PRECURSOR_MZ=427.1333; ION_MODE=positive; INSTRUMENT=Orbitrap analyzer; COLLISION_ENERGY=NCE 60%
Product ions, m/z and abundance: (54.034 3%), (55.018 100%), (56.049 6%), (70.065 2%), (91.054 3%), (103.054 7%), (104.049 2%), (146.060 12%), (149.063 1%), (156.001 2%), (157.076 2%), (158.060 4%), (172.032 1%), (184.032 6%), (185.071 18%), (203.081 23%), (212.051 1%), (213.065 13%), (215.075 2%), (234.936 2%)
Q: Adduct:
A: [M+H]+
Q: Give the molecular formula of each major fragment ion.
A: 185.071 C11H9N2O+; 184.032 C9H8ClFN+; 56.049 C3H6N+; 55.018 C3H3O+
Q: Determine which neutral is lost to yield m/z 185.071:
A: C11H12ClFN2O
Q: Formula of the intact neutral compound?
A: C22H20ClFN4O2
Q: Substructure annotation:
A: amide, aniline nitrogen, benzene ring, piperazine, pyrimidine, aryl fluoride, aryl chloride
Q: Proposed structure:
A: O=C(Cn1cnc(-c2ccccc2)cc1=O)N1CCN(c2ccc(F)c(Cl)c2)CC1
